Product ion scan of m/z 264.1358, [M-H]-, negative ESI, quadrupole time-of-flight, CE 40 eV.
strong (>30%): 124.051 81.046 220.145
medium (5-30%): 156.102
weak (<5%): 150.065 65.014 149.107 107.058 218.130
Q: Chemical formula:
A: C13H19N3O3
Q: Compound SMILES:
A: Cc1cc(C(=O)N2CCC(C(=O)O)(C(C)C)C2)n[nH]1
